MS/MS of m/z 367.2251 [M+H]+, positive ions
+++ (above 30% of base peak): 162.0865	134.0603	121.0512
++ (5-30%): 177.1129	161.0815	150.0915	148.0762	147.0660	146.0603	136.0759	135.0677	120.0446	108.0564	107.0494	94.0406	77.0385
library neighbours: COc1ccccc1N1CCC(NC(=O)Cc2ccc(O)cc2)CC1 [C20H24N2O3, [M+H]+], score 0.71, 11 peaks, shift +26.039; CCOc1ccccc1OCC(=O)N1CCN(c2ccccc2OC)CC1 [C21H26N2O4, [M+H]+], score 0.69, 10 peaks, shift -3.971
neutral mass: 366.2168
candidate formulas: C12H28ClFN10 (+2.0 ppm), C20H26N6O (+2.8 ppm), C17H32F2N2O2S (+7.0 ppm), C22H35ClS (+8.3 ppm); 36 CHNOPSFCl formulas within 10 ppm
formula: C20H26N6O
diagnostic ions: 77.0385 = phenyl
name: 1-{3-tert-butyl-[1,2,4]triazolo[4,3-b]pyridazin-6-yl}-4-(3-methoxyphenyl)piperazine
smiles: COc1cccc(N2CCN(c3ccc4nnc(C(C)(C)C)n4n3)CC2)c1
instrument: Bruker timsTOF Pro 2
collision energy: 60 eV
ccs: 197.7
